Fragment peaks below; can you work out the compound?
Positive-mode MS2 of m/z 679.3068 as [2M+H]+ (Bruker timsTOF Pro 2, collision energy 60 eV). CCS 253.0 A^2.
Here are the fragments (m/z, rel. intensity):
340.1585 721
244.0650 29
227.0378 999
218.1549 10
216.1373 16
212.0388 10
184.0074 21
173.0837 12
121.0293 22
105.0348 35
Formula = C17H25NO4S
Smiles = COCCS(=O)(=O)c1ccc(C(=O)N2CCCC2C(C)C)cc1
